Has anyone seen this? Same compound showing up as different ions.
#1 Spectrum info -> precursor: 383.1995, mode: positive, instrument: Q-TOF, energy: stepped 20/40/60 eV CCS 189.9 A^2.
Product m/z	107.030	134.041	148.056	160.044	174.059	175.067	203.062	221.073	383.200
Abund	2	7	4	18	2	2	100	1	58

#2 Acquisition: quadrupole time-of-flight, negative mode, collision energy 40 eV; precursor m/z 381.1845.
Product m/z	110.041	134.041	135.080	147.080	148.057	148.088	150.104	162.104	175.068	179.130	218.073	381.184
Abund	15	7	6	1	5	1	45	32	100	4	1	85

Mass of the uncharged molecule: 382.1922 from 383.1995 as [M+H]+; 382.1918 from 381.1845 as [M-H]-.
Which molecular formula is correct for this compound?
C20H23FN6O
Fragment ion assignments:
from the [M+H]+ precursor, 203.062 C11H8FN2O+; 160.044 C9H5FN2+
Structural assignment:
CCc1nc(C2CCN(C(=O)c3cc(C)n(-c4ccc(F)cc4)n3)CC2)n[nH]1
